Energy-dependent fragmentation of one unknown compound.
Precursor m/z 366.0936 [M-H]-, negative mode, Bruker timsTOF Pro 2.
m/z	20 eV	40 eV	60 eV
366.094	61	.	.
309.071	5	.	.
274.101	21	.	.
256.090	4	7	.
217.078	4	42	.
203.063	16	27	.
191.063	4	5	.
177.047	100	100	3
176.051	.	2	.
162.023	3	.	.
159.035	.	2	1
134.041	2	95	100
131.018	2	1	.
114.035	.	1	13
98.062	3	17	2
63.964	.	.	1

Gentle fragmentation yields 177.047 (C9H6FN2O-) as the main ion, while stronger fragmentation makes 134.041 (C8H5FN-) the main ion.
1. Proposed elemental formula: C16H18FN3O4S
2. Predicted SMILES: CNC(=O)CC1CS(=O)(=O)CCN1C(=O)c1cc2c(F)cccc2[nH]1
3. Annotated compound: 2-[4-(4-fluoro-1H-indole-2-carbonyl)-1,1-dioxo-1lambda6-thiomorpholin-3-yl]-N-methylacetamide
